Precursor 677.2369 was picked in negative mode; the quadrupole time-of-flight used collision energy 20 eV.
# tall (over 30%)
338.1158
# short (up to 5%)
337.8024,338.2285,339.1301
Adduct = [2M-H]-
Formula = C13H20F3N3O2S
